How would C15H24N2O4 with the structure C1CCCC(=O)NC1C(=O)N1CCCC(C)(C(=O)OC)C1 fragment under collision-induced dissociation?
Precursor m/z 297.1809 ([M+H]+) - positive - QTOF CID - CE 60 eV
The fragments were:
**Tall, above 30% of base peak** 98.097
**Medium, 5-30%** 84.082 70.066 112.076 95.051 94.066
**Short, below 5%** 82.066 67.056
